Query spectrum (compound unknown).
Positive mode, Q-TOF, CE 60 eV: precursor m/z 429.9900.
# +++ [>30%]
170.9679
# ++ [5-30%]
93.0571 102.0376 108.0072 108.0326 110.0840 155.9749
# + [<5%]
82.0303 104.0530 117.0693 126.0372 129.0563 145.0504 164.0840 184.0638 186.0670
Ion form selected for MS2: [M+H]+. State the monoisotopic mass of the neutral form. 428.9816. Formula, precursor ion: C15H17BrN3O3S2+. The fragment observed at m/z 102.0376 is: C4H8NS+. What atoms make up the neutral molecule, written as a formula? C15H16BrN3O3S2. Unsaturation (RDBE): 9. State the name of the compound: N-(4-bromophenyl)-4-(thiomorpholine-4-sulfonyl)-1H-pyrrole-2-carboxamide. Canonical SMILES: O=C(Nc1ccc(Br)cc1)c1cc(S(=O)(=O)N2CCSCC2)c[nH]1.
